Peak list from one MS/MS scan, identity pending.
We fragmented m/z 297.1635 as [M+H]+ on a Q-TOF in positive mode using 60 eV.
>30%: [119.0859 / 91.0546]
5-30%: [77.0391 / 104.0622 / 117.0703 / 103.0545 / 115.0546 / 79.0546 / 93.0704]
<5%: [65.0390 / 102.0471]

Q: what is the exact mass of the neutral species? 296.1558. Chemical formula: C15H24N2O2S. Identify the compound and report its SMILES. CCNS(=O)(=O)C1CCN(Cc2cccc(C)c2C)C1.
